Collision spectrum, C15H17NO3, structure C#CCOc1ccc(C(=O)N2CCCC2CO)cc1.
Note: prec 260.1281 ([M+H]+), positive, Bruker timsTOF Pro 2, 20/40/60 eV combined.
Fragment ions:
77.039|0.21 C6H5+
84.081|0.10 C5H10N+
92.026|0.04 C6H4O+
93.034|0.08 C6H5O+
102.047|0.03 C8H6+
103.055|0.23 C8H7+
121.029|0.32 C7H5O2+
131.050|0.25 C9H7O+
159.045|1.00 C10H7O2+
260.129|0.10 C15H18NO3+
Collision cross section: 161.8
